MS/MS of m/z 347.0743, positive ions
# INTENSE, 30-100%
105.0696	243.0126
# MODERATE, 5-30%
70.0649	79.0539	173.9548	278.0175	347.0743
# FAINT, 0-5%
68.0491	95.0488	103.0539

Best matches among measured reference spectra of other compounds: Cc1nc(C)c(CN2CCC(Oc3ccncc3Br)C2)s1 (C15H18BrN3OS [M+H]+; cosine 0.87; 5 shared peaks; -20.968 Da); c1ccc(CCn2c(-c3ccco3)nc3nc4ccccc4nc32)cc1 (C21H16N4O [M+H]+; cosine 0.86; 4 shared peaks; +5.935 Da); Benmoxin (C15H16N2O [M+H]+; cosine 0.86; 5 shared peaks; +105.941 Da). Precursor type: [M+H]+. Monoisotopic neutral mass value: 346.0681. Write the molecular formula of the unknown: C17H19BrN2O. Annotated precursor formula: C17H20BrN2O+. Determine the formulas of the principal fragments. 243.0126 C9H12BrN2O+; 173.9548 C5H5BrNO+; 105.0696 C8H9+; 79.0539 C6H7+; 70.0649 C4H8N+. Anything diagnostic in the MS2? 70.0649 = pyrrolinium (proline/pyrrolidine immonium). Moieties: tertiary amine; benzene ring; pyridine; pyrrolidine; aryl bromide. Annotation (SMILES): CC(c1ccccc1)N1CCC(Oc2ccncc2Br)C1. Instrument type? Orbitrap ID-X. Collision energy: NCE 20/30/60 merged.
